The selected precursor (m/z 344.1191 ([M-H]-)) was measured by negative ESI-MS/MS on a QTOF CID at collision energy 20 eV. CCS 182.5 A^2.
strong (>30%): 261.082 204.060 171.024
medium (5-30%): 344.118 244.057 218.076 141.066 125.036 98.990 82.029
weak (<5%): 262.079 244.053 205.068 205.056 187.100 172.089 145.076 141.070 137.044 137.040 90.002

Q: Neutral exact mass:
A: 345.1259
Q: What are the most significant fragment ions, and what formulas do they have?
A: 261.082 C12H13N4OS-; 218.076 C11H12N3S-; 204.060 C10H10N3S-; 171.024 C6H7N2O2S-; 125.036 C5H5N2O2-
Q: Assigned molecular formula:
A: C16H19N5O2S
Q: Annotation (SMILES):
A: c1(-n2cnnc2SCC(=O)NC2CNC(=O)C2)ccccc1CC
